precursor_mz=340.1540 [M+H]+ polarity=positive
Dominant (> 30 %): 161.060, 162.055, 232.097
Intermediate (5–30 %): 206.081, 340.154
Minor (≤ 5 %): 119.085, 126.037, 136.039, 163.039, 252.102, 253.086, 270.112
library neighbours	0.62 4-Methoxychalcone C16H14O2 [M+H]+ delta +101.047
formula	C20H21NO4
fragments	232.097 C13H14NO3+; 162.055 C9H8NO2+; 161.060 C10H9O2+
rdbe	11
smiles	CCCC(=O)Nc1ccc2c(c1)C(=O)CC(c1ccc(OC)cc1)O2
instrument	Orbitrap ID-X
collision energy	NCE 30%
